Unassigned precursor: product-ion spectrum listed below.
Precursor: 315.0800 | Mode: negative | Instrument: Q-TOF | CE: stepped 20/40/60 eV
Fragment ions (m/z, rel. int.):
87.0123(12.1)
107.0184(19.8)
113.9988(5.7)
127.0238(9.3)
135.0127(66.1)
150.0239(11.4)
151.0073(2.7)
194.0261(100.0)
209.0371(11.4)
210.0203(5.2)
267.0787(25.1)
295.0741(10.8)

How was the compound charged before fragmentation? [M-H]-. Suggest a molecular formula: C13H14F2N2O5. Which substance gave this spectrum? methyl 2,4-difluoro-5-{[(3-hydroxypropyl)carbamoyl]formamido}benzoate. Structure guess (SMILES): COC(=O)c1cc(NC(=O)C(=O)NCCCO)c(F)cc1F.
